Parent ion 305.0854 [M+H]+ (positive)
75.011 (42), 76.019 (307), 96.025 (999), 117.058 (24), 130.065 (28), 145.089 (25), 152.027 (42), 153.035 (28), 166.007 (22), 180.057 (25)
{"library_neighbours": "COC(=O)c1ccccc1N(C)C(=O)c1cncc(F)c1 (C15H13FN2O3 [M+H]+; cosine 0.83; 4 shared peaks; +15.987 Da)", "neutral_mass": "304.0779", "candidate_formulas": "C16H14ClFN2O (+0.8 ppm), C10H18F2O6S (-3.6 ppm), C15H19Cl2FO (-5.2 ppm), C11H14F2N4O2S (-8.0 ppm); 59 CHNOPSFCl formulas within 10 ppm", "formula": "C16H14ClFN2O", "groups": "amide, benzene ring, pyridine, aryl fluoride, aryl chloride", "smiles": "O=C(c1ncccc1F)N1CCCCc2cc(Cl)ccc21", "instrument": "Bruker timsTOF Pro 2", "collision_energy": "60 eV", "ccs": "165.2"}
